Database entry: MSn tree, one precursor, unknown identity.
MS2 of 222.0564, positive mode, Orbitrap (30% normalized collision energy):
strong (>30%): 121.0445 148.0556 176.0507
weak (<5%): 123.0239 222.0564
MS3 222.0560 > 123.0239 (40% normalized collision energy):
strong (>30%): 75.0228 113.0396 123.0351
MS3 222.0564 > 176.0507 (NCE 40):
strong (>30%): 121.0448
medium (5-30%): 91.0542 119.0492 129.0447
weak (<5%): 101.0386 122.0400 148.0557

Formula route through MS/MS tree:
C11H9FNO3+ -(CH2O2)-> C10H7FNO+
adduct	[M+H]+
formula	C11H8FNO3
smiles	O=C(O)Cc1coc(-c2ccc(F)cc2)n1
name	2-[2-(4-fluorophenyl)-1,3-oxazol-4-yl]acetic acid
